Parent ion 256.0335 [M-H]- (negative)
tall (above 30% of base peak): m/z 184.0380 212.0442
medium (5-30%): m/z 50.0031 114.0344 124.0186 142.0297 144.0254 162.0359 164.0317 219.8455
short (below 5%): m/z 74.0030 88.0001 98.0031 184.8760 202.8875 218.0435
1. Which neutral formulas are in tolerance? C9H17Cl2NOS (-0.1 ppm), C15H9ClFN (+0.1 ppm), C8H17ClNO2PS (+0.6 ppm), C10H6F3N3O2 (-1.7 ppm); 13 CHNOPSFCl formulas within 5 ppm
2. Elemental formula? C10H6F3N3O2
3. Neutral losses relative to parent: CO2 (carbon dioxide) to 212.0442
4. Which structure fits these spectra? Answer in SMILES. O=C(O)c1nnn(-c2ccccc2)c1C(F)(F)F
5. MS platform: Orbitrap ID-X
6. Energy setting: NCE 15/20/60 merged
